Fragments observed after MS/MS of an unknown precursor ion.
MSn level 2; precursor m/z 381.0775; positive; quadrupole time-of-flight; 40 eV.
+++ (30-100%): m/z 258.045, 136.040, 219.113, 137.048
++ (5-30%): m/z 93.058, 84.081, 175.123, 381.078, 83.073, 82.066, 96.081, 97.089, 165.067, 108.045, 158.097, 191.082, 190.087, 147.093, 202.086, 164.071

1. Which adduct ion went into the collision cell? [M+H]+
2. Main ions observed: 258.045 C12H14Cl2NO+; 219.113 C12H15N2O2+; 136.040 C7H6NO2+
3. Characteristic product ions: 84.081 = tetrahydropyridinium (piperidine type)
4. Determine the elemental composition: C18H18Cl2N2O3
5. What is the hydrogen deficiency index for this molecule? 10
6. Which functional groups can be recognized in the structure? carboxylic acid; tertiary amine; benzene ring; pyridine; piperidine; aryl chloride
7. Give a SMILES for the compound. O=C(O)c1cccnc1CN1CCCC(Oc2ccc(Cl)c(Cl)c2)C1
